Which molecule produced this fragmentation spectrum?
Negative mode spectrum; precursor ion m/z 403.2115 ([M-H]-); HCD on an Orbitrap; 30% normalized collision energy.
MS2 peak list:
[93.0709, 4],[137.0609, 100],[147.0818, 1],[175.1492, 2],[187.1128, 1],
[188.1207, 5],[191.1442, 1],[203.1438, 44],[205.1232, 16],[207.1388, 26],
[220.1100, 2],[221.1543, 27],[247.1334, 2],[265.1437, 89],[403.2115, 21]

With [M-H]- as the ion type, we get M = 403.2115 + 1.0073 = 404.2188.
38 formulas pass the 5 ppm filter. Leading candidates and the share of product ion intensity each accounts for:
C17H33N4O5P -0.2 ppm, 100%
C16H29FN6O5 +1.1 ppm, 100%
C23H32O6 -2.8 ppm, 100%
C21H31F3O4 +3.3 ppm, 100%
C19H28N6O4 +3.9 ppm, 100%
Result: C23H32O6 (-2.8 ppm, RDBE 8). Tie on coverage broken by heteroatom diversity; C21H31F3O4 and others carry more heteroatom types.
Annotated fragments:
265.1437 C15H21O4-, loss of C8H10O2
221.1543 C14H21O2-, loss of C9H10O4
207.1388 C13H19O2-, loss of C10H12O4
205.1232 C13H17O2-, loss of C10H14O4
203.1438 C14H19O-, loss of C9H12O5
188.1207 C13H16O-, loss of C10H15O5
137.0609 C8H9O2-, loss of C15H22O4
93.0709 C7H9-, loss of C16H22O6
Fragment-to-structure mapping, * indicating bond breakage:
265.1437 *C1C=C(CO)C(O)(C(=O)O)C2(C)CCCC(C)(C)C12
221.1543 *C1C=C(CO)C(*)(O)C2(C)CCCC(C)(C)C12
137.0609 *OC(=O)C=CC=CC=CC
93.0709 *C=CC=CC=CC
Identified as Ustusoic acid A (C23H32O6); SMILES: CC=CC=CC=CC(=O)OC1C=C(CO)C(O)(C(=O)O)C2(C)CCCC(C)(C)C12
Natural-product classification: Terpenoids; Sesquiterpenoids
Occurrence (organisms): Aspergillus ustus
